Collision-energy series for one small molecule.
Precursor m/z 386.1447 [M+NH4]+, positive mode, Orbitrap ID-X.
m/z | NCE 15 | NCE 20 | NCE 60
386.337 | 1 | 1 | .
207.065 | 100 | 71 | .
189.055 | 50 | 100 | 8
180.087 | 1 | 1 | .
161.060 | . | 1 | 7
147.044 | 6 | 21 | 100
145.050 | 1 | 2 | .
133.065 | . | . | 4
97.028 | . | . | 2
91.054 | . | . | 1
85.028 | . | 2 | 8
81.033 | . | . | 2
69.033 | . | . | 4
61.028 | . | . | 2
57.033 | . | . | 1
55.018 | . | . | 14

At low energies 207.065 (C11H11O4+) dominates the spectrum; 147.044 (C9H7O2+) does so at high energies.
Determine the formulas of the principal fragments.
207.065 C11H11O4+, 189.055 C11H9O3+, 147.044 C9H7O2+, 55.018 C3H3O+
Anyone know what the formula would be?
C17H20O9
Name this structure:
Cnidioside A
What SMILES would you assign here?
O=C(O)CCc1cc2ccoc2cc1OC1OC(CO)C(O)C(O)C1O
